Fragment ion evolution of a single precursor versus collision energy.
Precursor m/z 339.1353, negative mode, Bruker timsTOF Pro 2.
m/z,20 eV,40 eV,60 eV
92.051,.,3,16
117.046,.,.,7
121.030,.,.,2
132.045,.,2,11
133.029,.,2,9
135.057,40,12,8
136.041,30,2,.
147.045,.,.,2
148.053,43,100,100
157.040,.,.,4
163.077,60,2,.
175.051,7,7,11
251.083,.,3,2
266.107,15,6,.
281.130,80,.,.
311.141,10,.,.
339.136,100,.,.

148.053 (C9H8O2-) becomes the base peak at high energy, while 339.136 (C19H19N2O4-) holds that role at low energy.
Adduct: [M-H]-
Fragments: 311.141 C18H19N2O3-, 281.130 C17H17N2O2-, 266.107 C16H14N2O2-, 175.051 C9H7N2O2-, 163.077 C10H11O2-, 148.053 C9H8O2-, 135.057 C7H7N2O-, 132.045 C8H6NO-
Formula: C19H20N2O4
Smiles: C=CCc1cc(OC)ccc1OCC(=O)Nc1ccc(C(N)=O)cc1
